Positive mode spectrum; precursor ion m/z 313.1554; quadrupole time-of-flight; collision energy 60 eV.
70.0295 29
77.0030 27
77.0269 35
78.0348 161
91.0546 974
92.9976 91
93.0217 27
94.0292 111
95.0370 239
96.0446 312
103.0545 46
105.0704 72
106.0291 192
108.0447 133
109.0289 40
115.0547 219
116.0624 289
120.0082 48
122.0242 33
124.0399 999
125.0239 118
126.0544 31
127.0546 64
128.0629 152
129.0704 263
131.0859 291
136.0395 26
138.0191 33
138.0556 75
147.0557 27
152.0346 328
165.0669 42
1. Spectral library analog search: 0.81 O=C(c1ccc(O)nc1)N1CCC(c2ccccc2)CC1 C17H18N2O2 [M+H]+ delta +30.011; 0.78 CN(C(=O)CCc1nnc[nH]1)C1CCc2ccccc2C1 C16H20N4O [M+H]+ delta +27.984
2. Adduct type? [M+H]+
3. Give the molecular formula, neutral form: C18H20N2O3
4. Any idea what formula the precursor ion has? C18H21N2O3+
5. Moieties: amide, methoxy, benzene ring, pyridine
6. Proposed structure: COc1cc(=O)[nH]cc1C(=O)N(C)CC1CCc2ccccc21
